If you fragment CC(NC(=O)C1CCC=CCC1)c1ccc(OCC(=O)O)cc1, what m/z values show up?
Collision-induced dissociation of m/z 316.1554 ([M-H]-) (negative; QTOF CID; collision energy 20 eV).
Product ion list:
S above 30% of base peak | 316.1538 / 258.1490 / 119.0498
M 5-30% | 138.0916 / 133.0648
W below 5% | 242.1542
CCS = 199.9
